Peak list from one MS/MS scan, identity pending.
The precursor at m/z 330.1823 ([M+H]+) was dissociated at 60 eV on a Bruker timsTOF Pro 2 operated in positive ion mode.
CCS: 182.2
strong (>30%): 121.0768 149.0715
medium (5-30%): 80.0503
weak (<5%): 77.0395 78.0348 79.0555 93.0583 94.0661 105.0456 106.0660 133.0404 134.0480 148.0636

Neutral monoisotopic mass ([M+H]+): 330.1823 - 1.0073 = 329.1750 Da
Considering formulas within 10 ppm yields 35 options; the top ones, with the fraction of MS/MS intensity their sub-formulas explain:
C11H23N9OS +1.2 ppm, 100%
C18H23N3O3 +3.3 ppm, 100%
C12H24N7O2P +6.4 ppm, 100%
Candidates C18H23N3O3 and C11H23N9OS share identical fragment coverage; final call C18H23N3O3 (+3.3 ppm, RDBE 9).
Observed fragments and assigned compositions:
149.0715 C8H9N2O+, loss of C10H15NO2
121.0768 C7H9N2+, loss of C11H15NO3
94.0661 C6H8N+, loss of C12H16N2O3
80.0503 C5H6N+, loss of C13H18N2O3
Putative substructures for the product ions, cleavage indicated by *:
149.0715 *C(=O)Nc1ccc(C)nc1C
121.0768 *Nc1ccc(C)nc1C
Compound: N-(2,6-dimethylpyridin-3-yl)-3-(5-ethylfuran-2-yl)morpholine-4-carboxamide. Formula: C18H23N3O3. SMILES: CCc1ccc(C2COCCN2C(=O)Nc2ccc(C)nc2C)o1.
